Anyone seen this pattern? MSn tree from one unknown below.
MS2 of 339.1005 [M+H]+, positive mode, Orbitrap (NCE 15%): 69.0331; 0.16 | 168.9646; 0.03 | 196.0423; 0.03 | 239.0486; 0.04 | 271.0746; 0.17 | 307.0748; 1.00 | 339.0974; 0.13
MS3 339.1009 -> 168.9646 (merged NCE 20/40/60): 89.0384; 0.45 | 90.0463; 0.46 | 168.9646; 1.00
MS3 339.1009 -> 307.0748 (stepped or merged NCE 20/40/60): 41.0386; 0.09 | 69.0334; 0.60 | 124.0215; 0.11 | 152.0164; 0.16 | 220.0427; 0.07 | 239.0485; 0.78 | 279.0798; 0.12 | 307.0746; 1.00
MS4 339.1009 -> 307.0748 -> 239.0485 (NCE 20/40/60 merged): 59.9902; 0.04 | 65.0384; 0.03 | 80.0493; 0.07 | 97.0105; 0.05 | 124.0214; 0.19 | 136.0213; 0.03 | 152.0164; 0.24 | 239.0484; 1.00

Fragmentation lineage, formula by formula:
C15H19N2O5S+ -(CH4O)-> C14H15N2O4S+ -(C4H4O)-> C10H11N2O3S+
1. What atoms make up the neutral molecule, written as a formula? C15H18N2O5S
2. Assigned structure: COC(=O)c1c(NC(=O)C2CC2)sc2c1CCN(C(=O)OC)C2
